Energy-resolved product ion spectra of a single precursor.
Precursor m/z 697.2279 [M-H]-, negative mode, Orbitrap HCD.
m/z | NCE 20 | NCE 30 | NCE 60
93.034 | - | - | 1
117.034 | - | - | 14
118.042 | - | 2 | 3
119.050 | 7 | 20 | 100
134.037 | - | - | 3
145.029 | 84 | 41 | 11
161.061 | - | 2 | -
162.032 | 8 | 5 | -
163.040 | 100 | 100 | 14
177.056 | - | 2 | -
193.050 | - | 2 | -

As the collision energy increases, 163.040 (C9H7O3-) gives way to 119.050 (C8H7O-) as the dominant ion.
1. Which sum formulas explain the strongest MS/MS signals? 163.040 C9H7O3-; 145.029 C9H5O2-; 119.050 C8H7O-; 117.034 C8H5O-
2. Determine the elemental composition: C39H38O12
3. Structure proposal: COc1cc(C(O)C(COC(=O)C=Cc2ccc(O)cc2)Oc2c(OC)cc(C=CCOC(=O)C=Cc3ccc(O)cc3)cc2OC)ccc1O
4. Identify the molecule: Dadahol A
5. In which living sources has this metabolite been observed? Artocarpus lacucha, Artocarpus dadah
